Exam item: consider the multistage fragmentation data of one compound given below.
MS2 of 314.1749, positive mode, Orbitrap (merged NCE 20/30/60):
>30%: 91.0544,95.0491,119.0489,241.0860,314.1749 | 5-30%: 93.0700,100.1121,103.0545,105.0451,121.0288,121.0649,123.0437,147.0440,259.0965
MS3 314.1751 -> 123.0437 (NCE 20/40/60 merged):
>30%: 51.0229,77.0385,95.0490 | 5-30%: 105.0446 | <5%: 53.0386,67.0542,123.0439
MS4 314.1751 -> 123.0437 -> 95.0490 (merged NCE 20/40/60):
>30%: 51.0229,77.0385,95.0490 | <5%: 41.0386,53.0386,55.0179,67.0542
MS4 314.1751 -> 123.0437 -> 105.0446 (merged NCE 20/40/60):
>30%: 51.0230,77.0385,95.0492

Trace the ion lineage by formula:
C19H24NO3+ -(C12H17NO)-> C7H7O2+ -(CO)-> C6H7O+
adduct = [M+H]+
formula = C19H23NO3
smiles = C(=O)(c1ccccc1OCCOc1ccccc1)N(CC)CC
name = N,N-diethyl-2-(2-phenoxyethoxy)benzamide
